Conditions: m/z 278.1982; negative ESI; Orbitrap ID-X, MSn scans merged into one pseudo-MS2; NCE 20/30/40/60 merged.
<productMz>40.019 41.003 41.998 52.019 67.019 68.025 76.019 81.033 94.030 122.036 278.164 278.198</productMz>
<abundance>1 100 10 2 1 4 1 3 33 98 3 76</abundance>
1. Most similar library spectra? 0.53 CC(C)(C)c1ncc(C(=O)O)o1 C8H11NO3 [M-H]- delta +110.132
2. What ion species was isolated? [M-H]-
3. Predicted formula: C14H25N5O
4. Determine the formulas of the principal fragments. 122.036 C5H4N3O-, 94.030 C5H4NO-, 68.025 C2H2N3-, 41.998 CNO-, 41.003 C2HO-
5. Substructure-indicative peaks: 41.998 = cyanate
6. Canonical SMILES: CC(C)CC1CN(C)CCN1C(=O)CCc1cn[nH]n1
